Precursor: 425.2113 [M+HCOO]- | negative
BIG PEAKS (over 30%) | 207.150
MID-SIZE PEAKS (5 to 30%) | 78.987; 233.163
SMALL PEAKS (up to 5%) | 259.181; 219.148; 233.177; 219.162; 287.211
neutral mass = 380.2134
formula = C20H32N2O3S
precursor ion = C21H33N2O5S-
smiles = C12CC3CC(CC(C3)C1NC(=O)CN1CCS(=O)(=O)CC1C1CCC1)C2
name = N-(adamantan-2-yl)-2-(3-cyclobutyl-1,1-dioxo-1lambda6-thiomorpholin-4-yl)acetamide
instrument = Bruker timsTOF Pro 2
collision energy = 60 eV
ccs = 203.9
